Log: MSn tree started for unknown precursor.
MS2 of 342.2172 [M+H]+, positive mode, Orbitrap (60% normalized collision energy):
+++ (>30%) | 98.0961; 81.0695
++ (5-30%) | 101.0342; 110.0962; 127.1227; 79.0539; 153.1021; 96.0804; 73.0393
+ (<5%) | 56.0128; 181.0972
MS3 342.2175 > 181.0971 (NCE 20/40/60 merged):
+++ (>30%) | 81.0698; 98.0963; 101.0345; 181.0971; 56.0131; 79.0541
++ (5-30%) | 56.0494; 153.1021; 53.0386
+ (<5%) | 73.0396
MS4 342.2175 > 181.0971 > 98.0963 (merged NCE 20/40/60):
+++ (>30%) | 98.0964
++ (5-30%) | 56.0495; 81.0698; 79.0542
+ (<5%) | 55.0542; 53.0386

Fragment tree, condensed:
C20H28N3O2+ -(C11H15N)-> C9H13N2O2+ -(C3HNO2)-> C6H12N+
Question: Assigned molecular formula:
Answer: C20H27N3O2
Question: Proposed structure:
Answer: N1(C(=O)NCC2(C)Cc3ccccc3C2)CC(=O)NC2CCCCC21
